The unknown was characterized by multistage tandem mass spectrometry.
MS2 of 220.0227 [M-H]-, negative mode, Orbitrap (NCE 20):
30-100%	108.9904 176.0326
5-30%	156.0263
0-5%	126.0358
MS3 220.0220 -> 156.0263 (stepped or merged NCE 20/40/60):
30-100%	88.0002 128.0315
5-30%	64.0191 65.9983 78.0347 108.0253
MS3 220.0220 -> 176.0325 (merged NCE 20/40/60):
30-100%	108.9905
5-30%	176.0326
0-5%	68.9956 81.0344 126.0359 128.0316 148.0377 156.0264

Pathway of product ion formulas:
C8H5F3NO3- -(CHFO2)-> C7H4F2NO-
C8H5F3NO3- -(CO2)-> C7H5F3NO-
Formula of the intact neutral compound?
C8H6F3NO3
Structure, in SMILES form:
FC(F)(F)c1nc(C2CC2)oc1C(=O)O
